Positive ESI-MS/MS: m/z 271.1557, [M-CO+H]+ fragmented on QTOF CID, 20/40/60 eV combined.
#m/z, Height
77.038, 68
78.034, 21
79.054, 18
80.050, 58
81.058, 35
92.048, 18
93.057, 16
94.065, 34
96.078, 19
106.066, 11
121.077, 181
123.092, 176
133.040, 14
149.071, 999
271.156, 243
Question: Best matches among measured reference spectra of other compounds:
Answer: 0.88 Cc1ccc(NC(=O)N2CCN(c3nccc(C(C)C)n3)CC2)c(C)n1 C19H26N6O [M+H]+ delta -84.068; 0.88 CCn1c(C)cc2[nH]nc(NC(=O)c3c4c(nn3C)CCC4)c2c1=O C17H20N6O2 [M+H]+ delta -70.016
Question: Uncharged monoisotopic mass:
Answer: 298.1430
Question: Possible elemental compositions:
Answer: C16H18N4O2 (+1.2 ppm), C11H21F3N4S (-1.9 ppm), C12H24ClFN2O3 (-8.8 ppm); 27 CHNOPSFCl formulas within 10 ppm
Question: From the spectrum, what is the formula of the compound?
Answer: C16H18N4O2
Question: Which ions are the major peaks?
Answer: 149.071 C8H9N2O+; 123.092 C7H11N2+; 121.077 C7H9N2+; 80.050 C5H6N+; 77.038 C6H5+
Question: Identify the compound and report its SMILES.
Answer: O=C1CC(NCc2ccon2)C(c2cccnc2)N1C1CC1
